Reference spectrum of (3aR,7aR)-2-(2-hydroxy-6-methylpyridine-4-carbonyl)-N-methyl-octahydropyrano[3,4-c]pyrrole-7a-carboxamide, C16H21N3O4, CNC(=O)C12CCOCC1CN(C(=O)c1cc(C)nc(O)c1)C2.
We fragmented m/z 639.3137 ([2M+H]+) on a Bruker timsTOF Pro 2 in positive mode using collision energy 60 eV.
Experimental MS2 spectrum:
Intermediate (5 to 30%): 108.0455 [C6H6NO+], 138.0920 [C8H12NO+], 243.1135 [C14H15N2O2+]. Dominant (over 30%): 126.0927 [C7H12NO+], 136.0404 [C7H6NO2+], 167.1190 [C9H15N2O+], 261.1249 [C14H17N2O3+], 320.1619 [C16H22N3O4+].
CCS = 251.4
